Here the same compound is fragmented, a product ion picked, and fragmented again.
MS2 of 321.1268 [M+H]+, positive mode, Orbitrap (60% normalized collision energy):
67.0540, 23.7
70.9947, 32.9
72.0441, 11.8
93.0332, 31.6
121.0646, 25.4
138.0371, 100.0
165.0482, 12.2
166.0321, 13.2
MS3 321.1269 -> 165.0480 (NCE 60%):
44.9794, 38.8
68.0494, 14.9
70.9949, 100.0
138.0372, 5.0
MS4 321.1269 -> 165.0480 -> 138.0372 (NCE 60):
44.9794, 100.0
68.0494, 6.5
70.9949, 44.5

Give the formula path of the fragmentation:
C16H21N2O3S+ -(C8H12O3)-> C8H9N2S+ -(CHN)-> C7H8NS+
Formula: C16H20N2O3S
Smiles: O=C(Cc1csc(C2CC2)n1)NC1C2CCC(C2)C1C(=O)O
